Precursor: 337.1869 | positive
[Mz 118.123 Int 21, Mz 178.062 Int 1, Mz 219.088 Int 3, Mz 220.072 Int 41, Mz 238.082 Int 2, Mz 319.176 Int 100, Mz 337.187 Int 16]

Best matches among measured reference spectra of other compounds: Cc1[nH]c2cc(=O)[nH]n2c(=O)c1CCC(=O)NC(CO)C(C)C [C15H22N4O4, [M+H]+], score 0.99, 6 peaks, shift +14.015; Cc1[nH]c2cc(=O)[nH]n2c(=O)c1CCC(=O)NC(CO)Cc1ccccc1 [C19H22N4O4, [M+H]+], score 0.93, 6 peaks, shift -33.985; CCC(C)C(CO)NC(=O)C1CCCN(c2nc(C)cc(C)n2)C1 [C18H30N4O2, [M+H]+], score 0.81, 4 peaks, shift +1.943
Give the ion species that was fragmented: [M+H]+
Neutral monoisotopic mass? 336.1798
Deduce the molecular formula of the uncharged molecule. C16H24N4O4
Calc. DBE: 7
Structure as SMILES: C(=O)(CCc1c(C)[nH]c2cc(=O)[nH]n2c1=O)NC(CO)C(C)CC
Instrument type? Orbitrap ID-X
Energy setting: 15% (normalized)
